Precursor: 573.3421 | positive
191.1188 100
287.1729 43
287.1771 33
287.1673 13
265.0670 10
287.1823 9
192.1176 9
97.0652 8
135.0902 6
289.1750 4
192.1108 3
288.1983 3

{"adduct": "[2M+H]+", "formula": "C17H22N2O2", "fragments": "287.1771 C17H23N2O2+, 191.1188 C11H15N2O+, 135.0902 C8H11N2+, 97.0652 C6H9O+", "smiles": "CC1CN(C(=O)CCC2CC2)c2ccccc2N(C)C1=O", "instrument": "Bruker timsTOF Pro 2", "collision_energy": "40 eV", "ccs": "237.1"}
